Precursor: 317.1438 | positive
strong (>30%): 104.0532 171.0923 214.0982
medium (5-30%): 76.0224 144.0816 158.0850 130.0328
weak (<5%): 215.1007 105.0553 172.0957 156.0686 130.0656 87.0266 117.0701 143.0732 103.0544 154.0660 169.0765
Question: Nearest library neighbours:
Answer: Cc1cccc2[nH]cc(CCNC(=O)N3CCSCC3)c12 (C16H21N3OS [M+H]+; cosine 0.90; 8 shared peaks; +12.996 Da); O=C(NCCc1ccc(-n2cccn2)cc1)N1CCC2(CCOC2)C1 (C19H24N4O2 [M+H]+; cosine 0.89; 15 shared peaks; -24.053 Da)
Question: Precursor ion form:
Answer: [M+H]+
Question: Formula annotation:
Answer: C16H20N4OS
Question: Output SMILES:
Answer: O=C(NCCc1ccc(-n2cccn2)cc1)N1CCSCC1
Question: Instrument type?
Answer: Bruker timsTOF Pro 2
Question: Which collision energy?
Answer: 40 eV
Question: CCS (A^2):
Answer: 164.1
